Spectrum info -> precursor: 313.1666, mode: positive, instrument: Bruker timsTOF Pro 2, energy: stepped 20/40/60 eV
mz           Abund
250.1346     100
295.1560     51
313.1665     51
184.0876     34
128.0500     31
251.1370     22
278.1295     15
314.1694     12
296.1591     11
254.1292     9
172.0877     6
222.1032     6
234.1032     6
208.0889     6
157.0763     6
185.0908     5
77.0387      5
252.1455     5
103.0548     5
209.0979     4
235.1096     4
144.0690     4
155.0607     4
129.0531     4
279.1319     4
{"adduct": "[M+H]+", "formula": "C17H20N4O2", "fragments": "295.1560 C17H19N4O+; 250.1346 C16H16N3+; 184.0876 C11H10N3+", "neutral_losses": "H2O (water) to 295.1560", "smiles": "C1CCC(O)(CC(N)=O)CN1c1cnc(-c2ccccc2)cn1", "name": "2-[3-hydroxy-1-(5-phenylpyrazin-2-yl)piperidin-3-yl]acetamide"}
